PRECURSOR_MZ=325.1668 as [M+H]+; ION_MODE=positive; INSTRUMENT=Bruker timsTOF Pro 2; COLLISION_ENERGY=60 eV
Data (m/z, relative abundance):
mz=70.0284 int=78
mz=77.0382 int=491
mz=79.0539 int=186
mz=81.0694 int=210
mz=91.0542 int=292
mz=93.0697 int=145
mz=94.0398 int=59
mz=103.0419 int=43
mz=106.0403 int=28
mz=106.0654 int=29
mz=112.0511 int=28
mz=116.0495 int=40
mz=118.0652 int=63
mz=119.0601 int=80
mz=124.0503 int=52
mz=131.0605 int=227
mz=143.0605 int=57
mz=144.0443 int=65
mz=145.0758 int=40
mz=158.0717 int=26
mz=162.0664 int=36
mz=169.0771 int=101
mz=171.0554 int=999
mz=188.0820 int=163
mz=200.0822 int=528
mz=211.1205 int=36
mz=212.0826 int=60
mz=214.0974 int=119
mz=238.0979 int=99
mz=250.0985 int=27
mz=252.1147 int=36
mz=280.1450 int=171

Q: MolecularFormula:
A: C18H20N4O2
Q: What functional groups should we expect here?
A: amide, aniline nitrogen, benzene ring, pyrrolidine, pyrimidine
Q: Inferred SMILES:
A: NC(=O)C1C2CCCC2CN1c1nccc(Oc2ccccc2)n1
